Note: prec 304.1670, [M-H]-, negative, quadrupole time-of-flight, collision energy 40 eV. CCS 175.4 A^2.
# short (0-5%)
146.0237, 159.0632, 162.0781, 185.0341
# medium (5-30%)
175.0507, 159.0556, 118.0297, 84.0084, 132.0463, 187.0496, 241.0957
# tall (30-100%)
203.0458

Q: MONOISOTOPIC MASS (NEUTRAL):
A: 305.1739
Q: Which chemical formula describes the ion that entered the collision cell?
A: C16H22N3O3-
Q: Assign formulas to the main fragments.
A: 203.0458 C10H7N2O3-, 175.0507 C9H7N2O2-, 159.0556 C9H7N2O-, 118.0297 C7H4NO-, 84.0084 C3H2NO2-
Q: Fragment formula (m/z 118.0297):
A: C7H4NO-
Q: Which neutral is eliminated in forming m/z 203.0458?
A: C6H15N
Q: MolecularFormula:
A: C16H23N3O3
Q: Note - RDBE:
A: 7
Q: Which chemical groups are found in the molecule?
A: amide; alcohol; urea; benzene ring; pyrrolidine
Q: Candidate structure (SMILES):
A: C(=O)(c1cccc(NC(=O)N(C)C)c1)N1CC(O)C(C)(C)C1
